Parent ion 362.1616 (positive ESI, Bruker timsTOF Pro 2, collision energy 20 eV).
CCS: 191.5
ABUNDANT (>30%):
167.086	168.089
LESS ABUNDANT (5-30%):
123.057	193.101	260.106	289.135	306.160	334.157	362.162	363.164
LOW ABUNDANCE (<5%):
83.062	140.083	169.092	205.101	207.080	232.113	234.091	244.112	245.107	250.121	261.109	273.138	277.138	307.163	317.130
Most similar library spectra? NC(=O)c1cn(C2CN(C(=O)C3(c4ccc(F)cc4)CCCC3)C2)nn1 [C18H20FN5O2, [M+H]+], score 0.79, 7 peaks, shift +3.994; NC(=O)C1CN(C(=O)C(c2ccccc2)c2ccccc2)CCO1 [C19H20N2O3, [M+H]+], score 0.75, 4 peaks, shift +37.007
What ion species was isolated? [M+H]+
Neutral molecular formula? C20H19N5O2
Substructure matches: amide; benzene ring
Structure, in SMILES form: NC(=O)c1cn(C2CN(C(=O)C(c3ccccc3)c3ccccc3)C2)nn1
